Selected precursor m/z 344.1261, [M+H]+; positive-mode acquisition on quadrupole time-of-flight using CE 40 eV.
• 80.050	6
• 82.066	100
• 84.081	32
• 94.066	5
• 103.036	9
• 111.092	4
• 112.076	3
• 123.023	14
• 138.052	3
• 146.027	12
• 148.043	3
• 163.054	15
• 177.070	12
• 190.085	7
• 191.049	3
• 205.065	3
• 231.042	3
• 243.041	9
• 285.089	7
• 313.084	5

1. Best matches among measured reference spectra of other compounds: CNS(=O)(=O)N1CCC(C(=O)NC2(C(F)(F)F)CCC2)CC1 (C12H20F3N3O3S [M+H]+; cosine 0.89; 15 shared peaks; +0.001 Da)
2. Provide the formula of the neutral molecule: C12H20F3N3O3S
3. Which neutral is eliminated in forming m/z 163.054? C7H10F3NO
4. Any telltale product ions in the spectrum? 84.081 = tetrahydropyridinium (piperidine type)
5. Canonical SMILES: CNS(=O)(=O)N1CCC(C(=O)NC(C2CC2)C(F)(F)F)CC1
